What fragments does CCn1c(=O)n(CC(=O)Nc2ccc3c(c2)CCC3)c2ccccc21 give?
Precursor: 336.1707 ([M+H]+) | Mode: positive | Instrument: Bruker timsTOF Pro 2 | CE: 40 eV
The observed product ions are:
STRONG [>30%]: m/z 175.087
MEDIUM [5-30%]: m/z 119.061	147.056
WEAK [<5%]: m/z 147.092
Ion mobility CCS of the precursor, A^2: 187.8
